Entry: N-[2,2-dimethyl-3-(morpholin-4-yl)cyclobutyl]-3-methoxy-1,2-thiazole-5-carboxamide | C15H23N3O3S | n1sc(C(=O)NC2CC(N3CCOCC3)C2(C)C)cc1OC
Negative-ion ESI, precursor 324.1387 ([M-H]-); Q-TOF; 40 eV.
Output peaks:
strong at m/z 81.9763 [C3NS-].
medium at m/z 114.0017 [C4H4NOS-],98.9790 [C3HNOS-].
